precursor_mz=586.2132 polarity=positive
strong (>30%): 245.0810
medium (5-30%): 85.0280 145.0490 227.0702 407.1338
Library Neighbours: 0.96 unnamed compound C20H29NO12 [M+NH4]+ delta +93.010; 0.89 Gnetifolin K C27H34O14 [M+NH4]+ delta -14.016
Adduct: [M+NH4]+
Formula: C26H32O14
Fragments: 407.1338 C20H23O9+; 245.0810 C14H13O4+; 227.0702 C14H11O3+; 145.0490 C6H9O4+; 85.0280 C4H5O2+
Class: Stilbene glycosides
Np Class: Shikimates and Phenylpropanoids > Stilbenoids
Name: Mulberroside A
Smiles: O(c1ccc(C=Cc2cc(O)cc(OC3OC(CO)C(O)C(O)C3O)c2)c(O)c1)C1OC(CO)C(O)C(O)C1O
Main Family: Moraceae
Instrument: Orbitrap ID-X
Collision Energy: 20% (normalized)
